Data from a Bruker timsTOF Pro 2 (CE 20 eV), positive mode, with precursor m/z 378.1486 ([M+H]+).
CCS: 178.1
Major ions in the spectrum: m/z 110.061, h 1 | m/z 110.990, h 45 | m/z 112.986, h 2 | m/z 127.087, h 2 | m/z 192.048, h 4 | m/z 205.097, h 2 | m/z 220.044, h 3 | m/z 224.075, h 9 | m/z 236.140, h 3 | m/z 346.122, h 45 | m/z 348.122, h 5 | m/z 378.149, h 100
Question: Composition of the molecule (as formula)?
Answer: C18H23N3O4S
Question: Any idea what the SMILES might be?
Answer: COC1(c2nc(C3CCOCC3)no2)CCN(C(=O)c2ccsc2)CC1
Question: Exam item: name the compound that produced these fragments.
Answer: 4-methoxy-4-[3-(oxan-4-yl)-1,2,4-oxadiazol-5-yl]-1-(thiophene-3-carbonyl)piperidine
